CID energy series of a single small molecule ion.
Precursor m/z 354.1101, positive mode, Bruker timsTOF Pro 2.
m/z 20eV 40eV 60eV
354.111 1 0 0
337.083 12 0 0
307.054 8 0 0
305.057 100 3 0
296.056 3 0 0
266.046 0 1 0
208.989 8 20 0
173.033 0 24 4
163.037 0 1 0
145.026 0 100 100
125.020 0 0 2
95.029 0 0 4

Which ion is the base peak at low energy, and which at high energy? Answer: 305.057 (C12H12F3N2O2S+) and 145.026 (C7H4F3+), respectively.
Adduct	[M+NH4]+
Fragments	337.083 C13H16F3N2O3S+; 305.057 C12H12F3N2O2S+; 208.989 C7H4F3O2S+; 145.026 C7H4F3+
Formula	C13H15F3N2O3S
Smiles	COCCN(CCC#N)S(=O)(=O)c1ccc(C(F)(F)F)cc1
